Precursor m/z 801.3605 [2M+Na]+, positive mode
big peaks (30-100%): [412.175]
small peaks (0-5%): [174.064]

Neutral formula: C22H23N5O2
Molecular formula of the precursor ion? C44H46N10NaO4+
Write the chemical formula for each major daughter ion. 412.175 C22H23N5NaO2+
Connectivity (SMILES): O=C(c1cncc2ccccc12)N1CCCC(n2ncc(N3CCC3)cc2=O)C1
Which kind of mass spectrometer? Bruker timsTOF Pro 2
Energy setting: 60 eV
Collision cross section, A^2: 287.6
